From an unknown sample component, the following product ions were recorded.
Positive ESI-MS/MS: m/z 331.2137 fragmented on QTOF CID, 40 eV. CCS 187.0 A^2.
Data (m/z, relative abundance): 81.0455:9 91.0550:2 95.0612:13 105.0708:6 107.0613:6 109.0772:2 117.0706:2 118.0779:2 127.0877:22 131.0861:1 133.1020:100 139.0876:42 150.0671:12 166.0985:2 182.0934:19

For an [M+H]+ ion, the uncharged species has mass 331.2137 - 1.0073 = 330.2064 Da.
Accurate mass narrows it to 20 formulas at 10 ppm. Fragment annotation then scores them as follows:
C15H27FN4O3 -0.9 ppm, 86%
C18H26N4O2 +2.6 ppm, 91%
C11H23FN10O +7.2 ppm, 91%
Fragment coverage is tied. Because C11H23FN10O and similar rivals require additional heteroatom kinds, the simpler C18H26N4O2 is chosen (+2.6 ppm; RDBE 8).
The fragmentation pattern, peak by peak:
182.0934 C8H12N3O2+, loss of C10H15N
139.0876 C7H11N2O+, loss of C11H16N2O
133.1020 C10H13+, loss of C8H14N4O2
127.0877 C6H11N2O+, loss of C12H16N2O
95.0612 C5H7N2+, loss of C13H20N2O2
Here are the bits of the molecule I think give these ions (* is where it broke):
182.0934 *C(=O)NCc1cnn(CCOC)c1
139.0876 *Cc1cnn(CCOC)c1
133.1020 *Cc1c(C)cc(C)cc1C
127.0877 *c1cnn(CCOC)c1
The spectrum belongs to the C18H26N4O2 compound c1c(CNC(=O)NCc2c(C)cc(C)cc2C)cnn1CCOC.
